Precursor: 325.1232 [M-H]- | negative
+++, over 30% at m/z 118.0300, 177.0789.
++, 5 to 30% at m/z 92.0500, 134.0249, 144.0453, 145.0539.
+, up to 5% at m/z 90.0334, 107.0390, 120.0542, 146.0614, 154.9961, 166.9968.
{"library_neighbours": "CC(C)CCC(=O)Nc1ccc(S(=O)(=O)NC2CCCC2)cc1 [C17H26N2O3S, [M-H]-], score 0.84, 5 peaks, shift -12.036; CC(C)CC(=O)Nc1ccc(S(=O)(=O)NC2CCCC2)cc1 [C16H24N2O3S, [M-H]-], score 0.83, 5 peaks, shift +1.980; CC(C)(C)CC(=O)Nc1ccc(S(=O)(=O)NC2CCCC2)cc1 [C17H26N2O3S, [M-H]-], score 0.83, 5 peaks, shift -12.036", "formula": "C15H22N2O4S", "precursor_ion": "C15H21N2O4S-", "fragments": "177.0789 C10H11NO2-; 145.0539 C9H7NO-; 118.0300 C7H4NO-", "name": "N-[4-(cyclopentylsulfamoyl)phenyl]-3-methoxypropanamide", "smiles": "COCCC(=O)Nc1ccc(S(=O)(=O)NC2CCCC2)cc1", "instrument": "Bruker timsTOF Pro 2", "collision_energy": "60 eV", "ccs": "193.6"}
